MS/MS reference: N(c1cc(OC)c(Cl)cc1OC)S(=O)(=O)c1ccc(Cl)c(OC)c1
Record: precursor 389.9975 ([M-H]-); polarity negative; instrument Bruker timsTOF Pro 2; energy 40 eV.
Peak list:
mass=359.951;height=100(C13H8Cl2NO5S-) mass=253.955;height=22 mass=200.999;height=14 mass=141.982;height=5 mass=280.965;height=4 mass=125.987;height=4 mass=244.990;height=4 mass=295.986;height=4 mass=204.973;height=3(C7H6ClO3S-) mass=260.010;height=2
Collision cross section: 185.1
